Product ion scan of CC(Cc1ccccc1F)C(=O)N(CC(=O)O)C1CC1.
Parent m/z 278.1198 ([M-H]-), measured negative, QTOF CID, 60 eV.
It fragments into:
75.0229 338
86.0228 24
89.0384 27
95.0292 159
106.0422 27
109.0443 79
114.0548 62
115.0542 234
121.0477 26
143.0504 999
148.0331 73
156.0558 30
157.0653 326
172.0755 33
